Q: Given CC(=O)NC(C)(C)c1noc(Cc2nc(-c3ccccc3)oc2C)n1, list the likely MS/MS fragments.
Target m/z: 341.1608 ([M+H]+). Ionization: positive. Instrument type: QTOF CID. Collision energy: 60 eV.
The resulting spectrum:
104.0505 100
172.0771 23 C11H10NO+
105.0344 6
77.0393 6 C6H5+
